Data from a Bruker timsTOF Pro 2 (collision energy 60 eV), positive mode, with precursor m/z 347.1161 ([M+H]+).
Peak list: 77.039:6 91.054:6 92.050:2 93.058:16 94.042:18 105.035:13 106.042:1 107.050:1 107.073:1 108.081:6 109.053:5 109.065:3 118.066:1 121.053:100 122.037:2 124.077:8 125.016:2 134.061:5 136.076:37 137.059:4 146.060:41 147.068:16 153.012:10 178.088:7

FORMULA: C18H19ClN2O3
GROUPS: amide, methoxy, benzene ring, aryl chloride
SMILES: COc1ccc(CNC(=O)c2ccc(C)cc2Cl)cc1NC(C)=O
